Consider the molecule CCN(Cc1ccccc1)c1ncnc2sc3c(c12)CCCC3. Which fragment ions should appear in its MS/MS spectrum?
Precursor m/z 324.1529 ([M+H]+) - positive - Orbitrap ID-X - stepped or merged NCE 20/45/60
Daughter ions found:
91.0540 <63> <C7H7+>
179.0638 <9>
204.0591 <6> <C10H10N3S+>
205.0664 <2> <C10H11N3S+>
207.0953 <3>
218.0749 <5> <C11H12N3S+>
232.0905 <29> <C12H14N3S+>
233.0985 <11> <C12H15N3S+>
324.1530 <100> <C19H22N3S+>
